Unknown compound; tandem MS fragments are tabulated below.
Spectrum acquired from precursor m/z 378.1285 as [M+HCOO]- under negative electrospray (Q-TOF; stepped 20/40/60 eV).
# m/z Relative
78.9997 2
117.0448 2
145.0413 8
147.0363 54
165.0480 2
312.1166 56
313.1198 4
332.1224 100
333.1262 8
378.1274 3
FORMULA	C14H18F3N3O3
NAME	3-hydroxy-N-{[2-(2,2,2-trifluoroethoxy)pyridin-3-yl]methyl}piperidine-1-carboxamide
SMILES	O=C(NCc1cccnc1OCC(F)(F)F)N1CCCC(O)C1
